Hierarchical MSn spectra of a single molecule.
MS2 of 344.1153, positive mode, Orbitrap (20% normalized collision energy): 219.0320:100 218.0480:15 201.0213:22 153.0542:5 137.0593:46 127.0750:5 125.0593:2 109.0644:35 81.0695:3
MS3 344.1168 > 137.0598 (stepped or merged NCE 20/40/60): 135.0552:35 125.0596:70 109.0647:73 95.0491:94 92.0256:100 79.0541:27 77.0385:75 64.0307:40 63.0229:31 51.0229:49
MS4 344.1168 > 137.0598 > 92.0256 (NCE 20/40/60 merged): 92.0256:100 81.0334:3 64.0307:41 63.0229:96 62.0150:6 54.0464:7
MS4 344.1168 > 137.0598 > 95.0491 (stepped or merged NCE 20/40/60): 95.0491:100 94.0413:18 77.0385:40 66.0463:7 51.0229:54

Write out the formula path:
C15H22NO6S+ -(C7H13NO4S)-> C8H9O2+ -(C2H5O)-> C6H4O+
C15H22NO6S+ -(C7H13NO4S)-> C8H9O2+ -(C2H2O)-> C6H7O+
Q: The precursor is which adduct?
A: [M+H]+
Q: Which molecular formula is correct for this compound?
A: C15H21NO6S
Q: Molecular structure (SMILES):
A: COc1ccc(OC)c(S(=O)(=O)NC2(CC(=O)O)CCCC2)c1
